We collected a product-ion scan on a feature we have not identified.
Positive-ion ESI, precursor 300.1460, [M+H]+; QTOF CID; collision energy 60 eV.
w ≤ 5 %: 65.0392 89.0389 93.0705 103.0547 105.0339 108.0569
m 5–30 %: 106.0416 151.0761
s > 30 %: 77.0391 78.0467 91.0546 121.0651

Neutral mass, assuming [M+H]+: 300.1460 - 1.0073 = 299.1387 Da.
Within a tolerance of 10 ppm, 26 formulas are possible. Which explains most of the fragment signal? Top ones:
C15H17N5O2 +1.7 ppm, 100%
C12H18FN5O3 -2.2 ppm, 100%
C13H22N3O3P -3.9 ppm, 100%
C10H18ClN9 +4.5 ppm, 100%
C14H21NO6 +6.1 ppm, 100%
C15H17N5O2 or C10H18ClN9? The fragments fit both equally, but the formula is C15H17N5O2 (+1.7 ppm, RDBE 10).
With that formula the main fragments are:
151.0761 C9H11O2+, loss of C6H7N5
121.0651 C8H9O+, loss of C7H9N5O; methoxybenzyl
105.0339 C7H5O+, loss of C8H13N5O
91.0546 C7H7+, loss of C8H11N5O2; benzyl/tropylium
78.0467 C6H6+, loss of C9H12N5O2
77.0391 C6H5+, loss of C9H13N5O2; phenyl
Annotation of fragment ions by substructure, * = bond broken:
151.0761 *Cc1ccc(OC)cc1OC
This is N-[(2,4-dimethoxyphenyl)methyl]-N-methyl-[1,2,4]triazolo[4,3-b]pyridazin-6-amine (C15H17N5O2): COc1ccc(CN(C)c2ccc3nncn3n2)c(OC)c1
